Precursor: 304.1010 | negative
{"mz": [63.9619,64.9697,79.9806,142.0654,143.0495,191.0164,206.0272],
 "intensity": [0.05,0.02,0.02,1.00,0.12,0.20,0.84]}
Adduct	[M-H]-
Formula	C16H19NO3S
Fragments	206.0272 C10H8NO2S-, 191.0164 C10H7O2S-, 63.9619 O2S-
Groups	alcohol, sulfonamide, benzene ring
Smiles	O=S(=O)(NCC1(O)CCCC1)c1ccc2ccccc2c1
Instrument	Orbitrap ID-X
Collision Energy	60% (normalized)
